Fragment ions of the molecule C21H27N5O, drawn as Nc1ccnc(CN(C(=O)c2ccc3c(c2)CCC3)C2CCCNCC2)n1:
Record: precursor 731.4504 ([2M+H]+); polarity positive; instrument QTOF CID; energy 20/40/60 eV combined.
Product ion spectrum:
Tall (>30%): 366.229 [C21H28N5O+]
Medium (5-30%): 98.096 [C6H12N+] 269.142 [C15H17N4O+]
Short (<5%): 145.062
CCS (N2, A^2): 284.8
